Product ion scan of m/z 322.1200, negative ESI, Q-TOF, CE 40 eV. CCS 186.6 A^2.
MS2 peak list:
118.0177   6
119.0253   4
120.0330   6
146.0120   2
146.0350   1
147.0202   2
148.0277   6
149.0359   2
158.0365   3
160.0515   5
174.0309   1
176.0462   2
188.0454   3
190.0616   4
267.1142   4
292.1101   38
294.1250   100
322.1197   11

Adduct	[M-H]-
Formula	C18H17N3O3
Name	7-(3-phenylpyrrolidine-1-carbonyl)-1H,2H,3H-pyrido[2,3-b][1,4]oxazin-2-one
Smiles	O=C1COc2ncc(C(=O)N3CCC(c4ccccc4)C3)cc2N1
